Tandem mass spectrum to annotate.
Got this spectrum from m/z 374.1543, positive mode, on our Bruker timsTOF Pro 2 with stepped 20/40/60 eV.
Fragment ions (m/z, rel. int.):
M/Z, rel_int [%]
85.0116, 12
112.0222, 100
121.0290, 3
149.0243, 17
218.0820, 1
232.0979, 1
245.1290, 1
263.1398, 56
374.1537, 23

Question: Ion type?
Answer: [M+H]+
Question: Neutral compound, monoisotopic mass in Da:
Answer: 373.1460
Question: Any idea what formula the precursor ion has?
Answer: C19H24N3O3S+
Question: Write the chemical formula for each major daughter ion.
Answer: 263.1398 C14H19N2O3+; 149.0243 C8H5O3+; 121.0290 C7H5O2+; 112.0222 C5H6NS+
Question: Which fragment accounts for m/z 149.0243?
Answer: C8H5O3+
Question: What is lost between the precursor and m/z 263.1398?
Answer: C5H5NS
Question: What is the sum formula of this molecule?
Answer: C19H23N3O3S
Question: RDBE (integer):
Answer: 10
Question: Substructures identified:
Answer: carboxylic acid; amide; tertiary amine; benzene ring; pyrrolidine; thiazole
Question: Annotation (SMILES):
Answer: Cc1ncsc1CN(C)CC1CCN(C(=O)c2cccc(C(=O)O)c2)C1
